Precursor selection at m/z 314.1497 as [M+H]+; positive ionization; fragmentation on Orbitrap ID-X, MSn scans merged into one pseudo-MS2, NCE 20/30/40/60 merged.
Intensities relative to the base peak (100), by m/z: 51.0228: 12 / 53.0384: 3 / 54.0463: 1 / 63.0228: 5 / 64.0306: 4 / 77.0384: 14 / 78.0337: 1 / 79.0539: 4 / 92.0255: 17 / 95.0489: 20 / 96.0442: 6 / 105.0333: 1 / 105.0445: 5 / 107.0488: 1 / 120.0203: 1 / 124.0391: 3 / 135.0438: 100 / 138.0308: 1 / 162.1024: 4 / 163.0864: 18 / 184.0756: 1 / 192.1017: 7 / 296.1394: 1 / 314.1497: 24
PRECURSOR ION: C17H20N3O3+
FRAGMENTS: 192.1017 C11H14NO2+, 163.0864 C9H11N2O+, 135.0438 C8H7O2+, 105.0445 C6H5N2+, 95.0489 C6H7O+, 92.0255 C6H4O+, 77.0384 C6H5+, 63.0228 C5H3+
DIAGNOSTIC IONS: 135.0438 = methylenedioxybenzyl or methoxybenzoyl, 77.0384 = phenyl
FORMULA: C17H19N3O3
RDBE: 10
SMILES: COc1ccccc1C(=O)NCCCNC(=O)c1ccccn1
